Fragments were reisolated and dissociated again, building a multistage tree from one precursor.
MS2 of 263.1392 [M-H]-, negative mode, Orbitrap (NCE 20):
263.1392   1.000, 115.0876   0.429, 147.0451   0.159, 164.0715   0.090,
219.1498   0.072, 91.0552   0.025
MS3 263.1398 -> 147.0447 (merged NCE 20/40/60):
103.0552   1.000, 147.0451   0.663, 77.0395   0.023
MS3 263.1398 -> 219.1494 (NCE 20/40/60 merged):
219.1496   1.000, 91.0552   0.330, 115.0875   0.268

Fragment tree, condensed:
C14H19N2O3- -(C5H12N2O)-> C9H7O2-
C14H19N2O3- -(CO2)-> C13H19N2O-
Q: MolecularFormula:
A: C14H20N2O3
Q: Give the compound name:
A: H-val-phe-oh
Q: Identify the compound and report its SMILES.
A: CC(C)C(N)C(=O)NC(Cc1ccccc1)C(=O)O
